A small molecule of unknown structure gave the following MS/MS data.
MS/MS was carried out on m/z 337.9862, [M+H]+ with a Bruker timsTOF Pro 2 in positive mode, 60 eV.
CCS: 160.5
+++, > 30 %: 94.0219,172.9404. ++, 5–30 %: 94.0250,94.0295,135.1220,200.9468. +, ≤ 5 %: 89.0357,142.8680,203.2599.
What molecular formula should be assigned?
C11H13BrFNO3S
Name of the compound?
4-(3-bromo-4-fluorobenzenesulfonyl)-2-methylmorpholine
Give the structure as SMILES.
CC1CN(S(=O)(=O)c2ccc(F)c(Br)c2)CCO1
